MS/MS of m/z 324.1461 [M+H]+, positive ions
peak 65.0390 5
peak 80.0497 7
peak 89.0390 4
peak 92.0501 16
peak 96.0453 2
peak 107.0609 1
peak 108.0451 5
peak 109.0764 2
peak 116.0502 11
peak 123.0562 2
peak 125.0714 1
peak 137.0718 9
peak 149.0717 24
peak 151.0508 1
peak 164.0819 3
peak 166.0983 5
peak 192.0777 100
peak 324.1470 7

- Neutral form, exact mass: 323.1382
- Formula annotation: C17H17N5O2
- Inferred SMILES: Cn1cnc2c(c1=O)CCN(C(=O)NCc1ccc(C#N)cc1)C2
- MS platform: Bruker timsTOF Pro 2
- CE: 20/40/60 eV combined
- Collision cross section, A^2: 171.7
